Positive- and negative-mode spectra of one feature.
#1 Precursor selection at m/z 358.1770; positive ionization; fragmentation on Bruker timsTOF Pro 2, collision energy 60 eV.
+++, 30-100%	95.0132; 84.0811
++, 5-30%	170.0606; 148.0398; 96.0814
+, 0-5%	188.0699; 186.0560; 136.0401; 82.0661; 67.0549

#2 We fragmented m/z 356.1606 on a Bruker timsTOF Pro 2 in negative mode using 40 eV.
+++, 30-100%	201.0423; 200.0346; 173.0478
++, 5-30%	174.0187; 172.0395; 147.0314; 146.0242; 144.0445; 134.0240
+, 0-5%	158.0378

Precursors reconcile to 357.1697 from 358.1770 as [M+H]+, 357.1679 from 356.1606 as [M-H]-.
Candidate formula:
C19H23N3O4
Which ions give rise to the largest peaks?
from the [M-H]- precursor, 201.0423 C11H7NO3-; 200.0346 C11H6NO3-; 173.0478 C10H7NO2-; 172.0395 C10H6NO2-; 134.0240 C7H4NO2-
In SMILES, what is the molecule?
CN(C(=O)COc1cccc(NC(=O)c2ccco2)c1)C1CCNCC1
